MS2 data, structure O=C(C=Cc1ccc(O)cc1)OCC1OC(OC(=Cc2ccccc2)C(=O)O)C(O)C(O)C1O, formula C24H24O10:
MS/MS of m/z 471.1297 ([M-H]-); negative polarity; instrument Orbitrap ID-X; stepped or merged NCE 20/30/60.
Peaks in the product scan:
119.0500 / 1.00 <C8H7O-> | 307.0805 / 0.76 <C15H15O7-> | 145.0292 / 0.64 <C9H5O2-> | 163.0398 / 0.40 <C9H7O3-> | 117.0342 / 0.19 <C8H5O-> | 325.0908 / 0.09 <C15H17O8-> | 91.0550 / 0.08 <C7H7-> | 101.0392 / 0.08 <C8H5-> | 427.1375 / 0.07 <C23H23O8-> | 471.1272 / 0.06 <C24H23O10->
